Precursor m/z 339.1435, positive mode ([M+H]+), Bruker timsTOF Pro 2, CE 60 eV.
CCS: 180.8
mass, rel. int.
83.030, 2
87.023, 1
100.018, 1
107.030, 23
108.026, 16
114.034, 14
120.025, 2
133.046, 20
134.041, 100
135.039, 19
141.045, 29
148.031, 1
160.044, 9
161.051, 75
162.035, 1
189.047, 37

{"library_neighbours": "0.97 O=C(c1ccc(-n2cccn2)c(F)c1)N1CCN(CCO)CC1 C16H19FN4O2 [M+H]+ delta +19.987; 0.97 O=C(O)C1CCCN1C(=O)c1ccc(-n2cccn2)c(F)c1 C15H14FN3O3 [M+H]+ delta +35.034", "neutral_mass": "338.1354", "formula": "C16H17F3N4O", "smiles": "O=C(c1ccc(-n2cccn2)c(F)c1)N1CCN(CC(F)F)CC1", "name": "1-(2,2-difluoroethyl)-4-[3-fluoro-4-(1H-pyrazol-1-yl)benzoyl]piperazine"}
